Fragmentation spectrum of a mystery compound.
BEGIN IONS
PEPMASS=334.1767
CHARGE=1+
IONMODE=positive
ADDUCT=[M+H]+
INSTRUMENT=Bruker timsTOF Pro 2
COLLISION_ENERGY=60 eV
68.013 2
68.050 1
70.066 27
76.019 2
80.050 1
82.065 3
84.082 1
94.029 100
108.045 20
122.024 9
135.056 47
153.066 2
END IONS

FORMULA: C17H23N3O4
SMILES: CNC(=O)c1cc(OC2CCN(C(=O)COCC3CC3)C2)ccn1
